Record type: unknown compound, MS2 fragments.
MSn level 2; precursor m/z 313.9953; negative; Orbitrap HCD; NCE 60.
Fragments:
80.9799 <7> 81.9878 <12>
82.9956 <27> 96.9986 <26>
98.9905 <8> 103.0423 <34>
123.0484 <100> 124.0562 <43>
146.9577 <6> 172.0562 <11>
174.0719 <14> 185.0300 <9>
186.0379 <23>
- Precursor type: [M-H]-
- what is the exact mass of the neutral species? 315.0035
- Formula, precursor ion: C12H9FNO4S2-
- Formula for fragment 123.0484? C7H6FN-
- What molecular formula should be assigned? C12H10FNO4S2
- Rings/DBs: 8
- Compound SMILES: Cc1ccc(F)c(NS(=O)(=O)c2ccsc2)c1C(=O)O
